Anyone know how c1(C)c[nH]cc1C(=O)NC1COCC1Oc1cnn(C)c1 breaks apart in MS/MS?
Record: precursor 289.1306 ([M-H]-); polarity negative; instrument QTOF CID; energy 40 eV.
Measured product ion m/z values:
* (80.0512,100%)
* (97.0420,10%)
* (105.0454,7%)
* (161.0723,3%)
CCS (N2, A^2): 164.7
